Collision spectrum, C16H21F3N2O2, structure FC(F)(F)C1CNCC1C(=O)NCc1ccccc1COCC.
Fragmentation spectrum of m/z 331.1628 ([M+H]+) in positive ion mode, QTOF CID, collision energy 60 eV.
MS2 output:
tall, >30% at m/z 105.070 [C8H9+]; 77.039 [C6H5+]; 91.055 [C7H7+]; 138.053 [C5H7F3N+]; 93.070 [C7H9+].
medium, 5-30% at m/z 98.040 [C5H5FN+]; 118.065 [C8H8N+]; 109.026 [C4H4F3+]; 103.054 [C8H7+]; 137.021 [C5H4F3O+]; 89.020 [C4H3F2+]; 120.081 [C8H10N+]; 79.054 [C6H7+]; 117.057 [C8H7N+]; 146.061; 91.036 [C4H5F2+].
CCS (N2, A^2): 173.0
